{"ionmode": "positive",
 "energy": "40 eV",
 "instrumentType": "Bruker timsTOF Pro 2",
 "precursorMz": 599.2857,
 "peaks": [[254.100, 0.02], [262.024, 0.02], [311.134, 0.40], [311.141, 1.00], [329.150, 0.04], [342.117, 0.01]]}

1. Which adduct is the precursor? [2M+Na]+
2. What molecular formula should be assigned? C16H20N2O3
